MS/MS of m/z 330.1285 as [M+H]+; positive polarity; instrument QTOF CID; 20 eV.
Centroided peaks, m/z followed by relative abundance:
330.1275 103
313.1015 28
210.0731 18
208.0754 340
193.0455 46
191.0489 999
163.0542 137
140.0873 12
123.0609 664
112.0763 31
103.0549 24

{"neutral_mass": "329.1209", "precursor_ion": "C14H21FN3O3S+", "fragments": "208.0754 C6H14N3O3S+; 123.0609 C8H8F+; 112.0763 C6H10NO+", "formula": "C14H20FN3O3S", "rdbe": "6", "groups": "amide, sulfonamide, benzene ring, piperidine, aryl fluoride", "smiles": "C1CN(S(N)(=O)=O)CCC1C(=O)NC(C)c1cccc(F)c1"}
